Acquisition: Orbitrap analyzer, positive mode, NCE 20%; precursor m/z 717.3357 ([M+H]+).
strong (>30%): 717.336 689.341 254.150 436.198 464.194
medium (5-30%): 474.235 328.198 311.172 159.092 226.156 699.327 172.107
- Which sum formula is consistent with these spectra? C36H44N8O8
- Peak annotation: 699.327 C36H43N8O7+, 689.341 C35H45N8O7+, 159.092 C10H11N2+
- Diagnostic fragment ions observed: 159.092 = tryptophan immonium
- Structure, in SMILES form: CC(C)C1NC(=O)CNC(=O)C2CCCN2C(=O)C(Cc2c[nH]c3ccccc23)NC(=O)CNC(=O)C(Cc2ccc(O)cc2)NC(=O)CNC1=O
- Which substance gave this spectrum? Cyclo(glycyltryptophylprolylglycylvalylglycyltyrosyl)
